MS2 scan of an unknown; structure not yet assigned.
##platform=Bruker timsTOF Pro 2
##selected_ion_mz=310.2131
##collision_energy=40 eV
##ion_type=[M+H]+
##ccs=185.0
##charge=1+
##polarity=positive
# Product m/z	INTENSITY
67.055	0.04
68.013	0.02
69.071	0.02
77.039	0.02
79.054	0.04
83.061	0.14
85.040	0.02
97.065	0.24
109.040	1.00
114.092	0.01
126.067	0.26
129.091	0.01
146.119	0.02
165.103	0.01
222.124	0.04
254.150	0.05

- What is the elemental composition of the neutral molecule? C16H27N3O3
- What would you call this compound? 1-tert-butyl-N-[4-(methoxymethyl)oxan-4-yl]-3-methyl-1H-pyrazole-4-carboxamide
- 2D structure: COCC1(NC(=O)c2cn(C(C)(C)C)nc2C)CCOCC1
